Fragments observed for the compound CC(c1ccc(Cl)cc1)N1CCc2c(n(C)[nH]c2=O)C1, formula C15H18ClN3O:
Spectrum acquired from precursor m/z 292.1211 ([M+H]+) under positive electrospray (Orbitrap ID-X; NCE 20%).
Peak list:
154.0974	100	C7H12N3O+
139.0309	79	C8H8Cl+
125.0709	5	C6H9N2O+
